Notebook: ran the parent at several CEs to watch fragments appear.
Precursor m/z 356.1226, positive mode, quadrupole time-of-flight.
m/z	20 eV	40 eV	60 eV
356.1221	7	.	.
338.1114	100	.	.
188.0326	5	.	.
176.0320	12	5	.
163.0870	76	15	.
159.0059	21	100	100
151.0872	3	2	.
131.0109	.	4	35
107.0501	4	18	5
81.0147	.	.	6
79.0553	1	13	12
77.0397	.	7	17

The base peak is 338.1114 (C16H15F3N3O2+) when the collision energy is low and 159.0059 (C7H2F3O+) when it is high.
PRECURSOR_TYPE:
[M+H]+
Which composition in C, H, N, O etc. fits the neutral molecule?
C16H16F3N3O3
Report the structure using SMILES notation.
Cc1noc(C2CC(O)C(CNC(=O)c3ccc(F)c(F)c3F)C2)n1
